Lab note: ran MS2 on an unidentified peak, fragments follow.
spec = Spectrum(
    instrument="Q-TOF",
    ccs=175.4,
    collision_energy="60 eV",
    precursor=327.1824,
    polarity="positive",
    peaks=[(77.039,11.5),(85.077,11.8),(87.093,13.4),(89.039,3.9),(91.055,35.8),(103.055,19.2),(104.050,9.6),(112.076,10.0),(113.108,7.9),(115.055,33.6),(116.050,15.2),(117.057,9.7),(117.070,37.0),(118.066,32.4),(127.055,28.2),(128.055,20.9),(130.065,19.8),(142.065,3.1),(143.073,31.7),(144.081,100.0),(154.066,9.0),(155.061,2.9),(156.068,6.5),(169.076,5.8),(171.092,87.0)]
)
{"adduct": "[M+H]+", "formula": "C18H22N4O2", "groups": "amide, benzene ring, piperazine, pyrazole", "smiles": "CC(=O)N1CCN(C(=O)C(C)n2cc(-c3ccccc3)cn2)CC1"}
